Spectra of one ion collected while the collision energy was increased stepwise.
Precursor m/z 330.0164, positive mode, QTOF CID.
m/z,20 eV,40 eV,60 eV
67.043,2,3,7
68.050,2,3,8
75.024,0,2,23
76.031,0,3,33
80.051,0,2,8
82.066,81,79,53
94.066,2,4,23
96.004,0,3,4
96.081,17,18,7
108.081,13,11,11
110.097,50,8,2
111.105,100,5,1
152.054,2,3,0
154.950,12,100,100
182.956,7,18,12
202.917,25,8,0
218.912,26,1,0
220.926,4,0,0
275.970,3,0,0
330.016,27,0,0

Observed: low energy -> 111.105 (C7H13N+) base peak; high energy -> 154.950 (C6H4Br+) base peak.
Which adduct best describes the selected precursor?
[M+H-H2O]+
Exercise: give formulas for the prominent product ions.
218.912 C6H4BrO2S+, 202.917 C6H4BrOS+, 154.950 C6H4Br+, 111.105 C7H13N+, 110.097 C7H12N+, 108.081 C7H10N+, 96.081 C6H10N+, 94.066 C6H8N+
Based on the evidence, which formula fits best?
C13H18BrNO3S
Structure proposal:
c1(Br)ccccc1S(=O)(=O)N(CC(C)(C)O)C1CC1
